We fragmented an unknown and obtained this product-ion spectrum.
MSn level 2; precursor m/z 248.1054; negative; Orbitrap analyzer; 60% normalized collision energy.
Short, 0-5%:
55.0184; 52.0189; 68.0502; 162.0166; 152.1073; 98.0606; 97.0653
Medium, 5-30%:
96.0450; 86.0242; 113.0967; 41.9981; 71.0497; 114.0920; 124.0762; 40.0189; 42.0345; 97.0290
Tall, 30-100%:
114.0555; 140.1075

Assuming [M+Cl]-, subtracting the adduct gives 248.1054 - 34.9694 = 213.1360 Da for the neutral.
Formula: C11H19NO3 | error -2.3 ppm | RDBE 3 | only hit within 5 ppm
My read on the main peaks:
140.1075 C8H14NO-, loss of C3H5ClO2
114.0555 C5H8NO2-, loss of C6H11ClO
96.0450 C5H6NO-, loss of C6H13ClO2
86.0242 C3H4NO2-, loss of C8H15ClO
41.9981 CNO-, loss of C10H19ClO2; cyanate
This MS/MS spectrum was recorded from CC(C)C(C)C(=O)NC1(C(=O)O)CCC1, which has the formula C11H19NO3.
